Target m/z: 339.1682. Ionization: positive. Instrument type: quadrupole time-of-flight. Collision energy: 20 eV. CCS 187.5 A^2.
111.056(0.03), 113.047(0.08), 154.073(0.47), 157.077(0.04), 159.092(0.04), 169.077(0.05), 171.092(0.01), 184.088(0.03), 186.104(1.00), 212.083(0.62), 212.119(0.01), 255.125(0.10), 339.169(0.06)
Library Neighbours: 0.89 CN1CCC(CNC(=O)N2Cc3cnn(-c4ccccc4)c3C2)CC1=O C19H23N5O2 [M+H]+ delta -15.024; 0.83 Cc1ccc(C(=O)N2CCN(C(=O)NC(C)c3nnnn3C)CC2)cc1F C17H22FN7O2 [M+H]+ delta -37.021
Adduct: [M+H]+
Neutral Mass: 338.1604
Candidate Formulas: C16H18N8O (+1.7 ppm), C14H23N6O2P (-3.2 ppm), C11H18F4N8 (+5.5 ppm), C15H25F3N2OS (-9.0 ppm); 45 CHNOPSFCl formulas within 10 ppm
Formula: C16H18N8O
Fragments: 212.083 C12H10N3O+, 186.104 C11H12N3+, 154.073 C5H8N5O+
Groups: urea; benzene ring; pyrazole
Smiles: C(=O)(NC(C)c1nnnn1C)N1Cc2cnn(-c3ccccc3)c2C1
Name: N-[1-(1-methyl-1H-1,2,3,4-tetrazol-5-yl)ethyl]-1-phenyl-1H,4H,5H,6H-pyrrolo[3,4-c]pyrazole-5-carboxamide
